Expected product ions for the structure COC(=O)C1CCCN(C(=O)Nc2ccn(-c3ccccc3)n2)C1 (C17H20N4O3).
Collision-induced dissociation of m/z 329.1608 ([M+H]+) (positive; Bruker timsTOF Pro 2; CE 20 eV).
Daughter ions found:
m/e, Relative intensity, annotation
84.081, 2, C5H10N+
112.076, 8, C6H10NO+
142.087, 28, C7H12NO2+
144.102, 82, C7H14NO2+
170.082, 33, C8H12NO3+
186.067, 61, C10H8N3O+
297.135, 4, C16H17N4O2+
329.161, 100, C17H21N4O3+
CCS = 179.4
